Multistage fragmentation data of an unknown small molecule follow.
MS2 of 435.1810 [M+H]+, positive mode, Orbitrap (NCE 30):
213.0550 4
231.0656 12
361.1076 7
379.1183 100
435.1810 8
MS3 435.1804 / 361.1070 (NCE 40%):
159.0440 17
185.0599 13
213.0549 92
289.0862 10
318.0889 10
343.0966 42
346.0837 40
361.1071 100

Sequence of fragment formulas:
C26H27O6+, minus C4H10O gives C22H17O5+
- Molecular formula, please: C26H26O6
- Please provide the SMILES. COc1cc(O)ccc1-c1coc2c(CC=C(C)C)c3c(c(O)c2c1=O)C=CC(C)(C)O3
